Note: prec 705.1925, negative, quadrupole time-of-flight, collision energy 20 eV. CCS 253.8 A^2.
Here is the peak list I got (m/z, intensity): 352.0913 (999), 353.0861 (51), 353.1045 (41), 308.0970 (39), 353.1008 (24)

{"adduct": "[2M-H]-", "formula": "C16H14F3N3O3", "precursor_ion": "C32H27F6N6O6-", "rdbe": "10"}
